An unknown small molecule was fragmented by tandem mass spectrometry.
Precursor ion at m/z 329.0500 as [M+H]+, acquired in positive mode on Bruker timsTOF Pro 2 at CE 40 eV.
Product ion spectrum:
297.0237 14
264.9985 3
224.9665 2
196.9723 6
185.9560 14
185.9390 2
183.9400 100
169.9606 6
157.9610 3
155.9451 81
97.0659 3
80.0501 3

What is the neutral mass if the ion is [M+H]+? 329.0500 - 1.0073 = 328.0427 Da.
Allowing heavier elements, C13H17BrN2O3 fits at +1.4 ppm (RDBE 6).
Working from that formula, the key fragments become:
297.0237 C12H14BrN2O2+, loss of methanol (CH4O)
196.9723 C7H6BrN2+, loss of C6H12O3
185.9560 C6H5BrNO+, loss of C7H13NO2
183.9400 C6H3BrNO+, loss of C7H15NO2
155.9451 C5H3BrN+, loss of C8H15NO3
80.0501 C5H6N+, loss of C8H12BrNO3
Assign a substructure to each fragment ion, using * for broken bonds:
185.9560 *C(=O)c1cncc(Br)c1
183.9400 *C(=O)c1cncc(Br)c1
155.9451 *c1cncc(Br)c1
80.0501 *c1cncc(*)c1
Confirmed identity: 3-bromo-5-[(2S,4R)-4-methoxy-2-(methoxymethyl)pyrrolidine-1-carbonyl]pyridine, C13H17BrN2O3, C1C(OC)CN(C(=O)c2cncc(Br)c2)C1COC
